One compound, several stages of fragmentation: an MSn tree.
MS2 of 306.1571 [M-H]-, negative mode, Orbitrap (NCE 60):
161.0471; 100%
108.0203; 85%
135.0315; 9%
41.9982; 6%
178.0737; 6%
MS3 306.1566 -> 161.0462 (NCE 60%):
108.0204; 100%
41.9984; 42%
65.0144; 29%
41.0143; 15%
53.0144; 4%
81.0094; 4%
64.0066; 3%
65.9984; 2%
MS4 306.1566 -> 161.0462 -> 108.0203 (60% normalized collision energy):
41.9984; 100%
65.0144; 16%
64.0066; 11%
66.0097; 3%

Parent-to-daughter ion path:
C14H20N5O3- -(C7H15NO2)-> C7H5N4O- -(C3H3N)-> C4H2N3O-
FORMULA	C14H21N5O3
SMILES	CC(C)CC(C)OC(=O)NC(C)c1nnc2c(=O)[nH]ccn12
